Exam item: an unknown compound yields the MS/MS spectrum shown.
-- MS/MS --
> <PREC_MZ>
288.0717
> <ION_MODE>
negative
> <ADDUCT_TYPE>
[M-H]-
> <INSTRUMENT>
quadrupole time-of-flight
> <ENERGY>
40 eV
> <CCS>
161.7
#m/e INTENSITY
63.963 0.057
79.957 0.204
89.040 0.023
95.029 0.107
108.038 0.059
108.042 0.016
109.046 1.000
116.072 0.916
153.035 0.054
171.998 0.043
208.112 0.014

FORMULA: C12H16FNO4S
SMILES: CCCN(CC(=O)O)S(=O)(=O)Cc1cccc(F)c1
